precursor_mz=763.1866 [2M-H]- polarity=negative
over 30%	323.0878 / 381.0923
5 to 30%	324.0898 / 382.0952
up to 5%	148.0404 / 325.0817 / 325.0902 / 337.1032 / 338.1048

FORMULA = C20H18N2O4S
SMILES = Cc1cc(OCC(=O)O)ccc1NC(=O)Cc1csc(-c2ccccc2)n1
INSTRUMENT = Bruker timsTOF Pro 2
COLLISION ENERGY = stepped 20/40/60 eV
CCS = 261.2
